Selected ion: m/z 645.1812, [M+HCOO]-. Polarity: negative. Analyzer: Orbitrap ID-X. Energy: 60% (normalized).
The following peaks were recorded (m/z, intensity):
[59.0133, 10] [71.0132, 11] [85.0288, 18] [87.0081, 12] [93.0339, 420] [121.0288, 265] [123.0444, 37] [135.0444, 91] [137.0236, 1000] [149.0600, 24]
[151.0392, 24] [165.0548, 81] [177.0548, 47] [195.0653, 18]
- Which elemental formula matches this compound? C30H32O13
- Identify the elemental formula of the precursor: C31H33O15-
- MS2 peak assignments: 165.0548 C9H9O3-; 137.0236 C7H5O3-; 135.0444 C8H7O2-; 121.0288 C7H5O2-; 93.0339 C6H5O-
- Pathway, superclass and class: Terpenoids / Monoterpenoids / Pinane monoterpenoids
- Identified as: Benzoyloxypaeoniflorin
- In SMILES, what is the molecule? CC12CC3(O)OC(O1)C1(COC(=O)c4ccc(O)cc4)C3CC21OC1OC(COC(=O)c2ccccc2)C(O)C(O)C1O
- Occurs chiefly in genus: Paeonia
